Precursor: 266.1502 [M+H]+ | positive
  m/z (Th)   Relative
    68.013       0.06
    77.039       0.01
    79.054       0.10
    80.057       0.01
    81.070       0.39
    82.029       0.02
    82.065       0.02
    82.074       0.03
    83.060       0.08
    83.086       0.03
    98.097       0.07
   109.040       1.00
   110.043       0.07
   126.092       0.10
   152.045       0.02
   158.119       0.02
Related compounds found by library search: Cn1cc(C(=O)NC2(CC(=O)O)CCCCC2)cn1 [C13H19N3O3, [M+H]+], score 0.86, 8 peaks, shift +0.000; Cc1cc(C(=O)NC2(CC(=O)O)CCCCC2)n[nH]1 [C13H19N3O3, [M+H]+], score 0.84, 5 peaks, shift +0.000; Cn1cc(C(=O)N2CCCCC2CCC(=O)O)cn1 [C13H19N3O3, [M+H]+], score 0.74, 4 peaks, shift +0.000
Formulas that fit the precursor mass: C13H19N3O3 (+1.1 ppm), C10H20FN3O4 (-3.2 ppm), C11H24NO4P (-5.2 ppm), C12H24ClNO3 (-5.8 ppm), C11H16FN7 (-8.3 ppm); 10 CHNOPSFCl formulas within 10 ppm
What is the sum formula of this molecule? C13H19N3O3
Key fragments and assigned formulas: 109.040 C5H5N2O+, 81.070 C6H9+, 79.054 C6H7+
The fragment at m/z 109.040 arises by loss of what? C8H15NO2
What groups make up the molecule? ester; amide; methoxy; pyrazole
Best-matching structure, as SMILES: COC(=O)C1CCCCC1NC(=O)c1cn[nH]c1C
Record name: methyl 2-(5-methyl-1H-pyrazole-4-amido)cyclohexane-1-carboxylate
Which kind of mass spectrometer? Bruker timsTOF Pro 2
Collision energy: 40 eV
CCS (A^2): 170.5
